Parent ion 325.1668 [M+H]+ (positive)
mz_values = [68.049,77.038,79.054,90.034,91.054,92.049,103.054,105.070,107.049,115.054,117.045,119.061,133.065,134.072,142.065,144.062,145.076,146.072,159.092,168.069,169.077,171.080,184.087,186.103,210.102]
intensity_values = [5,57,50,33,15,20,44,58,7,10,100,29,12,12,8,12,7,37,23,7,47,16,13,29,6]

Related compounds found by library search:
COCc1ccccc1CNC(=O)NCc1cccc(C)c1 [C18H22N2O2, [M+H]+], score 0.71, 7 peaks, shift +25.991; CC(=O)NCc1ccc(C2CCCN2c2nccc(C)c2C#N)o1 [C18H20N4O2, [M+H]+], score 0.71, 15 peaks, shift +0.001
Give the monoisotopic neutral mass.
324.1586
Formulas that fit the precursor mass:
C15H29FO2S2 (+0.7 ppm), C18H20N4O2 (+2.8 ppm), C17H25ClN2O2 (-2.9 ppm), C15H26F2O3S (+7.6 ppm), C12H25ClN4O4 (+9.5 ppm); 33 CHNOPSFCl formulas within 10 ppm
Empirical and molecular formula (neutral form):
C18H20N4O2
Identify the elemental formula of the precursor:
C18H21N4O2+
Fragment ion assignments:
169.077 C11H9N2+; 117.045 C7H5N2+; 105.070 C8H9+; 79.054 C6H7+; 77.038 C6H5+
Structure, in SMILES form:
CC(=O)NCc1ccc(C2CCCN2c2nc(C)ccc2C#N)o1
Annotated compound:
N-({5-[1-(3-cyano-6-methylpyridin-2-yl)pyrrolidin-2-yl]furan-2-yl}methyl)acetamide
Which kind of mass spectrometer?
Bruker timsTOF Pro 2
CE:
60 eV
Collision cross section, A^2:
171.2
